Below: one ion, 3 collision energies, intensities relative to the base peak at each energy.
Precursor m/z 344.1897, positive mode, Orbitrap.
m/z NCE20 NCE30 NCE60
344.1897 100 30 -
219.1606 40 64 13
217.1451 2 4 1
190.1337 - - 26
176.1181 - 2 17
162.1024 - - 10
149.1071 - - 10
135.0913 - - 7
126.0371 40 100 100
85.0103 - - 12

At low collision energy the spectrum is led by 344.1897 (C18H26N5S+); at high energy, 126.0371 (C6H8NS+) takes over.
- Precursor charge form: [M+H]+
- Elemental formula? C18H25N5S
- Top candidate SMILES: Cc1nc(C)c(CN2CCN(c3ncnc4c3CCCC4)CC2)s1
